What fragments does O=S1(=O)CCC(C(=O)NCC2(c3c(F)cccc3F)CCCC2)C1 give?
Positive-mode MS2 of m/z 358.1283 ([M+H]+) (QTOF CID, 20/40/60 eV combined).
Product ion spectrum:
above 30% of base peak: [127.036	358.129	153.052]
5-30%: [147.012	195.099	164.038	129.001	141.052	133.045]
below 5%: [81.070	212.126	85.011	101.020	244.101]
CCS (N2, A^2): 177.6
